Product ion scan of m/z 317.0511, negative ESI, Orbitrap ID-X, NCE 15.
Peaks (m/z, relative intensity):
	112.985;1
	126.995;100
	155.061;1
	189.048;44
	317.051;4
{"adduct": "[M-H]-", "formula": "C16H15ClN2OS", "groups": "thioether; benzene ring; imidazole; aryl chloride", "smiles": "Clc1ccc(OCCSCc2nc3ccccc3[nH]2)cc1"}
